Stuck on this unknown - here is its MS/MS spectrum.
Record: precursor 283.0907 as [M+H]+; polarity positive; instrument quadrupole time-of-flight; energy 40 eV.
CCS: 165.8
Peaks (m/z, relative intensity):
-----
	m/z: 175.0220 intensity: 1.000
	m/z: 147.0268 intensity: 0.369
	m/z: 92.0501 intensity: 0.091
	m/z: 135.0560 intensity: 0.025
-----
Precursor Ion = C16H15N2OS+
Fragments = 175.0220 C10H7OS+, 147.0268 C9H7S+, 92.0501 C6H6N+
Formula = C16H14N2OS
Rdbe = 11
Smiles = Cc1ccnc(NC(=O)c2sc3ccccc3c2C)c1
